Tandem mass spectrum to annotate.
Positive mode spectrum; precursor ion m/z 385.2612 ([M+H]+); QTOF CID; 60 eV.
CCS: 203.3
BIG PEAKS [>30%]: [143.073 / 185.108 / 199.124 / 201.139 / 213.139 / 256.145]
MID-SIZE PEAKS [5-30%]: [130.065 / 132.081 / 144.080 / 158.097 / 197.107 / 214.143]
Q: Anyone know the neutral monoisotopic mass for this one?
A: 384.2525
Q: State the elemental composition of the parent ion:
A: C22H33N4O2+
Q: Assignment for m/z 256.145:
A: C15H18N3O+
Q: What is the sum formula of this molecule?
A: C22H32N4O2
Q: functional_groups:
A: alcohol, urea, benzene ring, pyrrolidine, pyrazole
Q: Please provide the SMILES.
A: CCc1nn(-c2ccccc2)c(CC)c1CNC(=O)N1CC(C)C(C)(CO)C1
